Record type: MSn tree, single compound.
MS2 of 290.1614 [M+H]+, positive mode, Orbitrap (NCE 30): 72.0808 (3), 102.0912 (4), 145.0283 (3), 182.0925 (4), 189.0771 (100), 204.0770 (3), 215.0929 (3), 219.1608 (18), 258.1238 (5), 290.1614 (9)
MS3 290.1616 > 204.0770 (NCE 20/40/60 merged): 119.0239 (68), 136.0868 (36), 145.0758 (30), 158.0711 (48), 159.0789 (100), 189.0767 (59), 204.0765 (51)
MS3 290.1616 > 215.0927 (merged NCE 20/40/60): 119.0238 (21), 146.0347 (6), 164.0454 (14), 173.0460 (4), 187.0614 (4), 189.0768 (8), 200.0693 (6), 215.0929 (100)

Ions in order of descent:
C14H20N5O2+ -(C3H9NO)-> C11H11N4O+
What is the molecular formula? C14H19N5O2. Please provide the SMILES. COCCN1CCN(c2nccc3c(=O)[nH]cnc23)CC1.
